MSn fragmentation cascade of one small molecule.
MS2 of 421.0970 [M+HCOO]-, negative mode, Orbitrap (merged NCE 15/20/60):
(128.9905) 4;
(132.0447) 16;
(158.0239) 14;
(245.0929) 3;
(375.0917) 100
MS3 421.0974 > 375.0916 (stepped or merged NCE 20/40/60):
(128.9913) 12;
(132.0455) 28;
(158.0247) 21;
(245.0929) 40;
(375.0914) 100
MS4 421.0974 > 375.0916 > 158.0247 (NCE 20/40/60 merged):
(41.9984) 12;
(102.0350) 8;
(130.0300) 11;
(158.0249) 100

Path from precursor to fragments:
C20H19ClFN2O5- -(CH2O2)-> C19H17ClFN2O3- -(C10H13ClFNO)-> C9H4NO2-
FORMULA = C19H18ClFN2O3
SMILES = C1CN(C(=O)Cc2ccc(NC(=O)c3ccc(F)cc3Cl)cc2)CCO1
